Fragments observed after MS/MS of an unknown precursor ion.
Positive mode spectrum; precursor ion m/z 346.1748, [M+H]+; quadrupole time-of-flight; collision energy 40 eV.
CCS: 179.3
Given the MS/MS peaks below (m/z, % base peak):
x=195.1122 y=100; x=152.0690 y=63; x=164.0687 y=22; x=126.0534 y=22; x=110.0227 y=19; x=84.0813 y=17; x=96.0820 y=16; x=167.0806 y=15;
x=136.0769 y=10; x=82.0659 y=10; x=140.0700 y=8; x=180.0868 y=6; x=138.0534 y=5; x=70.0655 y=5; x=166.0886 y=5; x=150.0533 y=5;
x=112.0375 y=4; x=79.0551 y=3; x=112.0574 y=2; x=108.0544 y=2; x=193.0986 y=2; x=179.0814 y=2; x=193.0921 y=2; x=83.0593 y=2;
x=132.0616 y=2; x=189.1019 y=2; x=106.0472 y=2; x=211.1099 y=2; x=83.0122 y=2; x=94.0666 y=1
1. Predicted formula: C16H22F3N3O2
2. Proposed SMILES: COc1cccc(NC(=O)CN2CCCN(CC(F)(F)F)CC2)c1
